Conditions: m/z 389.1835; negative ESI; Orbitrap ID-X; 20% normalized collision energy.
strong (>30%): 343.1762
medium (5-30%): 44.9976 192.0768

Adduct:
[M+HCOO]-
Formulas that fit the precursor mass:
C10H26ClFN8O2 (+0.5 ppm), C11H30ClN6O2P (-1.0 ppm), C18H24N4O3 (+1.3 ppm); 20 CHNOPSFCl formulas within 5 ppm
Which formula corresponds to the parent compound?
C18H24N4O3
Assigned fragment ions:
343.1762 C18H23N4O3-
Notes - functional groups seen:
amide, pyrimidine
Annotated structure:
CCc1noc2nc(C)n(CC(=O)NCCC3=CCCCC3)c(=O)c12
